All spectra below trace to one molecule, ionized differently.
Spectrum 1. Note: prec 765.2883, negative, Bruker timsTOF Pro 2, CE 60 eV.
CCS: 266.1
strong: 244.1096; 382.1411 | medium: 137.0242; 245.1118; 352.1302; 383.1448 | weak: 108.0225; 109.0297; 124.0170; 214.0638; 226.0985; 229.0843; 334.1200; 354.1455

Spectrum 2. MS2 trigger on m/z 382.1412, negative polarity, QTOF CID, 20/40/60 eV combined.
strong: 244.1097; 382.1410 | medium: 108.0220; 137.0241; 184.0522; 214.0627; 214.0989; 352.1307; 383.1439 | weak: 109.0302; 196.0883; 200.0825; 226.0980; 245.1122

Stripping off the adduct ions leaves 383.1478 from 765.2883 as [2M-H]-, 383.1485 from 382.1412 as [M-H]-.
- What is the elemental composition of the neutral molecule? C20H21N3O5
- Fragment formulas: from the [M-H]- precursor, 352.1307 C19H18N3O4-; 244.1097 C13H14N3O2-; 214.0627 C11H8N3O2-; 184.0522 C10H6N3O-; 137.0241 C7H5O3-
- Tentative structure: CC1C(=O)Nc2cc(C(=O)NCCOc3ccc4c(c3)OCO4)ccc2N1C
